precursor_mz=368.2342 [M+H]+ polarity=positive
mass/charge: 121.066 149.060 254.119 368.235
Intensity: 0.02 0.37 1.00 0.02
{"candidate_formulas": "C17H32F3N3S (+0.1 ppm), C22H29N3O2 (+2.6 ppm), C15H26FN9O (+6.8 ppm), C15H34FN5S2 (+8.1 ppm), C16H34FN3O3S (-9.7 ppm); 32 CHNOPSFCl formulas within 10 ppm", "formula": "C22H29N3O2", "precursor_ion": "C22H30N3O2+", "fragments": "254.119 C16H16NO2+, 149.060 C9H9O2+", "smiles": "CCOc1ccccc1C(=O)Nc1ccc(CN2CCN(CC)CC2)cc1", "instrument": "Bruker timsTOF Pro 2", "collision_energy": "20 eV", "ccs": "202.6"}
